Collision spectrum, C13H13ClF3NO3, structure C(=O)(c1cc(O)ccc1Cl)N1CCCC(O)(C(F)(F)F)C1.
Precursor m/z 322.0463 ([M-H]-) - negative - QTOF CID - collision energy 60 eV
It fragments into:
| m/z | rel. int. | ion |
|---|---|---|
| 146.0246 | 100 | C8H4NO2- |
| 160.0400 | 77 | C9H6NO2- |
| 68.9964 | 54 | CF3- |
| 159.0321 | 49 | C9H5NO2- |
| 215.0584 | 16 |  |
| 186.0563 | 16 | C11H8NO2- |
| 92.0271 | 14 |  |
| 160.0159 | 11 |  |
| 118.0290 | 11 | C7H4NO- |
| 188.0714 | 11 | C11H10NO2- |
| 132.0454 | 9 | C8H6NO- |
| 105.0354 | 9 |  |
| 131.0368 | 9 | C8H5NO- |
| 158.0608 | 8 | C10H8NO- |
| 117.0342 | 7 |  |
| 117.0203 | 6 | C7H3NO- |
| 188.0357 | 6 | C10H6NO3- |
| 172.0399 | 5 | C10H6NO2- |
| 173.0475 | 5 | C10H7NO2- |
| 144.0453 | 4 | C9H6NO- |
CCS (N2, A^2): 163.8
